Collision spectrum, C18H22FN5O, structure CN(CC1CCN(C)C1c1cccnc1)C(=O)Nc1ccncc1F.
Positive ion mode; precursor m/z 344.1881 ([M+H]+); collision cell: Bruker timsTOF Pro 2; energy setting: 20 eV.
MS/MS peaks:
30-100%: 206.166
5-30%: 139.031 [C6H4FN2O+] 163.124 175.124 344.189 [C18H23FN5O+]
Ion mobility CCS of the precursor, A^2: 183.3
